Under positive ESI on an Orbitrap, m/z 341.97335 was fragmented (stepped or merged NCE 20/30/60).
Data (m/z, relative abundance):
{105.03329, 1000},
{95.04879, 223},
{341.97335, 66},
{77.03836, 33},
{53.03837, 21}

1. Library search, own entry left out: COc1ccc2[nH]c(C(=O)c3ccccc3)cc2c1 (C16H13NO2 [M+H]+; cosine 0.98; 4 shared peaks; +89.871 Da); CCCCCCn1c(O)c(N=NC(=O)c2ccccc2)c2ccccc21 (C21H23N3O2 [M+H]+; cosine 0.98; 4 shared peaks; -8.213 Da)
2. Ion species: [M+H]+
3. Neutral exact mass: 340.9661
4. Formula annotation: C11H8IN3O2
5. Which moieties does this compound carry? amide; benzene ring; pyrimidine
6. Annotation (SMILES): O=C(Nc1[nH]c(=O)ncc1I)c1ccccc1
